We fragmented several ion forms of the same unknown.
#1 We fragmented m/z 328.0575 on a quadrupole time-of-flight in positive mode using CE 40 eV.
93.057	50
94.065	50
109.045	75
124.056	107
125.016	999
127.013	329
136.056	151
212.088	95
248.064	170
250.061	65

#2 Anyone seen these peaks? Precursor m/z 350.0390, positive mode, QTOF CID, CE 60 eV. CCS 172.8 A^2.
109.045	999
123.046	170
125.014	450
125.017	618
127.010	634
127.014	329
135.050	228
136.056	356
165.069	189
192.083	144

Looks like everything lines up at 327.0502 from 328.0575 as [M+H]+; 327.0498 from 350.0390 as [M+Na]+ neutral.
Which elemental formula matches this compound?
C15H15ClFNO2S
Can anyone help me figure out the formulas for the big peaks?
from the [M+Na]+ precursor, 136.056 C8H7FN+; 125.014 C7H6Cl+; 109.045 C7H6F+
Substance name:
N-[(2-chlorophenyl)methyl]-4-fluoro-2-(methanesulfonylmethyl)aniline
Structure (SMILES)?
CS(=O)(=O)Cc1cc(F)ccc1NCc1ccccc1Cl
